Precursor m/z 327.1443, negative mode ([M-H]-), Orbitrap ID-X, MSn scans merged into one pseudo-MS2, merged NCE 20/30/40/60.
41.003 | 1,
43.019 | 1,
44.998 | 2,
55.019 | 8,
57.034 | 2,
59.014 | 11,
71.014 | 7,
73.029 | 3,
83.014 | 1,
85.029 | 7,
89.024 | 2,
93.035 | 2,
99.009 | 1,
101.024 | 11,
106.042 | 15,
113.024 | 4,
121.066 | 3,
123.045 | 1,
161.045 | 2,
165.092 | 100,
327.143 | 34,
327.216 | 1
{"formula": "C16H24O7", "class": "Carbohydrates and carbohydrate conjugates", "groups": "alcohol; glycoside; benzene ring", "smiles": "CC(O)CCc1ccc(OC2OC(CO)C(O)C(O)C2O)cc1"}
